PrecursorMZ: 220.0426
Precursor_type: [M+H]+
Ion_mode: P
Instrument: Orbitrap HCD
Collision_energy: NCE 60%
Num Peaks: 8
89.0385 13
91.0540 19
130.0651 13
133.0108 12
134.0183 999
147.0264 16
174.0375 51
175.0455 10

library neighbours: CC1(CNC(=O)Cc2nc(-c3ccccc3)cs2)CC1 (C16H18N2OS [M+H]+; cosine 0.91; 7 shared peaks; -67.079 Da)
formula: C11H9NO2S
fragments: 174.0375 C10H8NS+
neutral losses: CH2O2 (formic acid (or H2O + CO)) to 174.0375
smiles: O=C(O)Cc1nc(-c2ccccc2)cs1
